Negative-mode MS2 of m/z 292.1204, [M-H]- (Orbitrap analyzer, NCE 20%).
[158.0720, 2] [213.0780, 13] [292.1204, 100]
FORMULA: C16H15N5O
GROUPS: amide; pyridine; imidazole
SMILES: c1cncc(C(=O)NCc2ccc(-n3ccnc3C)nc2)c1
